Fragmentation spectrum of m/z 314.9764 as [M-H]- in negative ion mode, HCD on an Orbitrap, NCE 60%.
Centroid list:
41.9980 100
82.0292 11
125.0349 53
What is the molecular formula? C12H10Cl2N2O2S. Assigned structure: O=c1cc(CSCc2ccc(Cl)cc2Cl)[nH]c(=O)[nH]1.
